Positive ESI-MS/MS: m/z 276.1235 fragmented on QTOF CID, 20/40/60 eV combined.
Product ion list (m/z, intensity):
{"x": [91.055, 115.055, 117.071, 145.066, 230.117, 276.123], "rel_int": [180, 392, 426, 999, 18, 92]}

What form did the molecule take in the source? [M+H]+
Which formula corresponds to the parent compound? C15H17NO4
Elucidated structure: O=C(O)C1CN(C(=O)c2cccc3c2CCC3)CCO1
